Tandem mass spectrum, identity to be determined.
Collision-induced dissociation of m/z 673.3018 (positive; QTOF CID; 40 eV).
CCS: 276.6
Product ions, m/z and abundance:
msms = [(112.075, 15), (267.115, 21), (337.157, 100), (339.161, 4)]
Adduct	[2M+H]+
Precursor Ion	C34H43F2N4O8+
Formula	C17H21FN2O4
Smiles	CC(C)C(=O)N1CCC(C(=O)Nc2ccc(C(=O)O)cc2F)CC1
